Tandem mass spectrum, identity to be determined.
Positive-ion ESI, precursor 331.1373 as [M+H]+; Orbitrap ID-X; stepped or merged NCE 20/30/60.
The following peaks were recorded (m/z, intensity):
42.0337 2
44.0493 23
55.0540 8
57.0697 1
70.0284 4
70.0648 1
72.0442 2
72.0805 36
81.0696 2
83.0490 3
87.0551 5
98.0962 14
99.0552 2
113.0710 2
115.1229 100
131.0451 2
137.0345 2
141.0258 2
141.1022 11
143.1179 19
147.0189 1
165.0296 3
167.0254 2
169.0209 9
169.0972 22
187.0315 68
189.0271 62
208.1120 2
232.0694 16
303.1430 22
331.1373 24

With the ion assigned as [M+H]+, the free molecule has mass 331.1373 - 1.0073 = 330.1300.
Entry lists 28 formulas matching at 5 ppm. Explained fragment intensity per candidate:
C12H14N10O2 -0.3 ppm, 80%
C14H17F3N4O2 -1.0 ppm, 99%
C9H23FN6O2S2 -2.3 ppm, 92%
C15H21F2N2O2P -2.6 ppm, 99%
Equal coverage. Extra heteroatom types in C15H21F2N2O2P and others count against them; C14H17F3N4O2 stands (-1.0 ppm, RDBE 7).
Main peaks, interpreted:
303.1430 C13H18F3N4O+, loss of carbon monoxide (CO)
189.0271 C7H4F3N2O+, loss of C7H14N2O
169.0972 C8H13N2O2+, loss of C6H5F3N2
143.1179 C7H15N2O+, loss of C7H3F3N2O
115.1229 C6H15N2+, loss of C8H3F3N2O2
72.0805 C4H10N+, loss of C10H8F3N3O2; valine immonium
44.0493 C2H6N+, loss of C12H12F3N3O2
Assign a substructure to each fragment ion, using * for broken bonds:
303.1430 *NCCN(C(=O)Nc1ccc(C(F)(F)F)nc1)C(*)C(C)C
189.0271 *C(=O)Nc1ccc(C(F)(F)F)nc1
169.0972 *C(=O)N1CCNC(=O)C1C(C)C
143.1179 *N1CCNC(=O)C1C(C)C
Compound: CC(C)C1C(=O)NCCN1C(=O)Nc1ccc(C(F)(F)F)nc1; Formula: C14H17F3N4O2
